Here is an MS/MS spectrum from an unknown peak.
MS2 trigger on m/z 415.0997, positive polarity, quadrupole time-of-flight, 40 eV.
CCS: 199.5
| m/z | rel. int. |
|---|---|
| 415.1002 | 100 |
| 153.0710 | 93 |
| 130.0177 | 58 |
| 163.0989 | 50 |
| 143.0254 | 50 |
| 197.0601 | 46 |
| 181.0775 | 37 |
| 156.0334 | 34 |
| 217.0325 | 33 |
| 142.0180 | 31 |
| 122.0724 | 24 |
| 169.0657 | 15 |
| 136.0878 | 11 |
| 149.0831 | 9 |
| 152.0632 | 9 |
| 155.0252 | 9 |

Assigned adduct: [M+H]+. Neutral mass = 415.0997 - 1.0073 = 414.0924 Da.
Of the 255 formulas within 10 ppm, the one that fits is C20H19ClN4O2S (+1.7 ppm, RDBE 13).
The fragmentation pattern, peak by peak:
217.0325 C12H9O2S+, loss of C8H11ClN4
156.0334 C6H7ClN3+, loss of C14H13NO2S
153.0710 C12H9+, loss of C8H11ClN4O2S
142.0180 C5H5ClN3+, loss of C15H15NO2S
130.0177 C4H5ClN3+, loss of C16H15NO2S
The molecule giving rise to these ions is O=S(=O)(c1ccc(-c2ccccc2)cc1)N1CCN(c2ncncc2Cl)CC1 (C20H19ClN4O2S).
